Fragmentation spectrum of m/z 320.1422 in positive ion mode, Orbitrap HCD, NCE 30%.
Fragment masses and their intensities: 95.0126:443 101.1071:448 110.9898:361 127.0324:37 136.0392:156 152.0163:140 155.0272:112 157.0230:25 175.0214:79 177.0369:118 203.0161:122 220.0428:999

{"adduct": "[M+H]+", "candidate_formulas": "C16H21N3O2S (-1.6 ppm), C13H19F2N3O4 (+1.8 ppm), C10H24Cl2FN5O (+2.3 ppm), C9H21N9S2 (-3.8 ppm); 22 CHNOPSFCl formulas within 5 ppm", "formula": "C16H21N3O2S", "fragments": "220.0428 C11H10NO2S+; 101.1071 C5H13N2+; 95.0126 C5H3O2+", "smiles": "CN1CCN(C(CNC(=O)c2ccco2)c2ccsc2)CC1"}
